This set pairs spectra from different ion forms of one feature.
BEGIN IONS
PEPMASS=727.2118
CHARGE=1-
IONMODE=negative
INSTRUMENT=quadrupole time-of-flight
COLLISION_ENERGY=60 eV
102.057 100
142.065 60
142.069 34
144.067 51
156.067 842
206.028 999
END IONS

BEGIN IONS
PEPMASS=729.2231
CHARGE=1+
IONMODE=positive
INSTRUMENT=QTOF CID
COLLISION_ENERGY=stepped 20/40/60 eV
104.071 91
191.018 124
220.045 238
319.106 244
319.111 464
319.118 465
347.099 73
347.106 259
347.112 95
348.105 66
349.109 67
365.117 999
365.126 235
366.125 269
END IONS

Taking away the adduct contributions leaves 364.1095 from 727.2118 as [2M-H]-, 364.1079 from 729.2231 as [2M+H]+.
FORMULA: C17H20N2O5S
FRAGMENTS: from the [2M+H]+ precursor, 365.117 C17H21N2O5S+; 104.071 C4H10NO2+
SMILES: CC(C)(NC(=O)CCNS(=O)(=O)c1ccc2ccccc2c1)C(=O)O
